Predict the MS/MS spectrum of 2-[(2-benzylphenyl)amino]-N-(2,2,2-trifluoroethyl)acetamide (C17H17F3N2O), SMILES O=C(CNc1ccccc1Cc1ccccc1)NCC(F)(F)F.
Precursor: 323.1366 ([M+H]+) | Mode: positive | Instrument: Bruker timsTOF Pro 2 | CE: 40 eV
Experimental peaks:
mz_values = [91.054, 106.065, 117.058, 118.065, 178.079, 179.086, 180.085, 181.089, 182.096, 183.104, 194.097, 196.113]
intensity_values = [100, 3, 3, 56, 3, 10, 5, 6, 4, 4, 4, 84]
label = ["C7H7+", "C7H8N+", "C8H7N+", "C8H8N+", "", "C14H11+", "", "C13H11N+", "C13H12N+", "C13H13N+", "C14H12N+", "C14H14N+"]
Ion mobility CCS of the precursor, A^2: 171.3
